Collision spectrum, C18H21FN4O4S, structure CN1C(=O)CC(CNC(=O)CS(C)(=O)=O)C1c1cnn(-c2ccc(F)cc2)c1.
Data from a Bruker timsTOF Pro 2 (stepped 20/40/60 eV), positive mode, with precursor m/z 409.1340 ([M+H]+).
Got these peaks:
409.136 <13>
272.121 <100>
260.121 <9>
247.076 <4>
241.078 <19>
229.078 <3>
215.099 <15>
213.083 <31>
201.083 <8>
200.075 <6>
199.069 <6>
198.072 <5>
186.071 <6>
185.064 <2>
175.068 <4>
110.061 <10>
